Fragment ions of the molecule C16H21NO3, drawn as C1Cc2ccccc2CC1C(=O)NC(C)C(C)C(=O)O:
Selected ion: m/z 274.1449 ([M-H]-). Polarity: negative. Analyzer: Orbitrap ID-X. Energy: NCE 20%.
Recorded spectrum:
• 274.144 — 100 <C16H20NO3->
• 174.092 — 35 <C11H12NO->
• 116.071 — 10 <C5H10NO2->
• 73.029 — 3 <C3H5O2->
